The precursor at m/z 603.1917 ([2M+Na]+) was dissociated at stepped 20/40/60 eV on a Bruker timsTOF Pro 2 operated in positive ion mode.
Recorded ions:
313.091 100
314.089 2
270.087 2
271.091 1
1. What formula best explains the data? C13H14N4O4
2. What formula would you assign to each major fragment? 313.091 C13H14N4NaO4+
3. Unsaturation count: 9
